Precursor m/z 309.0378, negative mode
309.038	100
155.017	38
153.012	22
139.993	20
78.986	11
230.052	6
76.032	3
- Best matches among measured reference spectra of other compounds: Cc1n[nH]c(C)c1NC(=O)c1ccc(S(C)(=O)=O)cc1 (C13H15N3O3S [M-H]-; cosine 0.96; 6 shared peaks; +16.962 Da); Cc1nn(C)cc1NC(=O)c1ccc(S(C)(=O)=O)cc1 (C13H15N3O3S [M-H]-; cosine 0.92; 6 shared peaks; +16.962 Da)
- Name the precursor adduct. [M-H]-
- What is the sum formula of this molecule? C13H14N2O3S2
- Precursor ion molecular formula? C13H13N2O3S2-
- Key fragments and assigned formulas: 155.017 C7H7O2S-; 153.012 C6H5N2OS-; 139.993 C6H4O2S-
- Translate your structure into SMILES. Cc1nc(CNC(=O)c2ccc(S(C)(=O)=O)cc2)cs1
- MS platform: Bruker timsTOF Pro 2
- Collision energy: 20/40/60 eV combined
- CCS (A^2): 177.1
